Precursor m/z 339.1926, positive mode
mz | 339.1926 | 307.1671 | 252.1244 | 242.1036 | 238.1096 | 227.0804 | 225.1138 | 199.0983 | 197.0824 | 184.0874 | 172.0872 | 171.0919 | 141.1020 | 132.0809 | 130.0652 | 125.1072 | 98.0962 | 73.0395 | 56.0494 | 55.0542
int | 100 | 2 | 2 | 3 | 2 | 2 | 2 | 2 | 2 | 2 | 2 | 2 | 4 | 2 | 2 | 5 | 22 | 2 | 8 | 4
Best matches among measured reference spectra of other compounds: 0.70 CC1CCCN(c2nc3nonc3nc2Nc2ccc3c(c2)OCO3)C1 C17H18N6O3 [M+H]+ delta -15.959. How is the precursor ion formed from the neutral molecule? [M+H]+. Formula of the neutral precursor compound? C18H22N6O. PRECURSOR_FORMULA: C18H23N6O+. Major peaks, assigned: 98.0962 C6H12N+; 56.0494 C3H6N+; 55.0542 C4H7+. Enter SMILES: Cc1cccc(Nc2nc3nonc3nc2N2CCC(C)CC2)c1C. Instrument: Orbitrap ID-X, MSn scans merged into one pseudo-MS2. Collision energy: stepped or merged NCE 20/40/45/60.
